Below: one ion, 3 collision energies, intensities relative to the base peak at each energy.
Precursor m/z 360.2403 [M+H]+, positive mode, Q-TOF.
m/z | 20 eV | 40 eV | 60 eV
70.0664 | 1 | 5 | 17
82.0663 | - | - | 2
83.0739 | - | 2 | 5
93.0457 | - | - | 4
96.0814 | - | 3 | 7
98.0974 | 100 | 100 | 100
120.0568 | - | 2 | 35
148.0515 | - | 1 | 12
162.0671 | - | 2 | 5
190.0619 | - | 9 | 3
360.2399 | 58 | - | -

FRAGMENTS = 148.0515 C7H6N3O+, 120.0568 C6H6N3+, 98.0974 C6H12N+, 70.0664 C4H8N+
FORMULA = C19H29N5O2
SMILES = Cc1oc(-c2cnn(C)c2)nc1C(=O)N(CC(C)C)C1CCN(C)CC1
